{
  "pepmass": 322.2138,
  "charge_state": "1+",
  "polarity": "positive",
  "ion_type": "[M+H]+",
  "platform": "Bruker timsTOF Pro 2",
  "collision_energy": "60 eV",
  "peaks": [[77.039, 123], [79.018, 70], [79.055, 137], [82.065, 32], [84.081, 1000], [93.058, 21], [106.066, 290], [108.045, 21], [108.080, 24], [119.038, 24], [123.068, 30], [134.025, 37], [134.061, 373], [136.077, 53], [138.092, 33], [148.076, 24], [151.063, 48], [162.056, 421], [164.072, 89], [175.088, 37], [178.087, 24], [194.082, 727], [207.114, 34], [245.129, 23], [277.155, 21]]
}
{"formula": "C17H27N3O3", "smiles": "CCc1[nH]c(C(=O)N2CCCC2CN(C)C)c(C)c1C(=O)OC"}
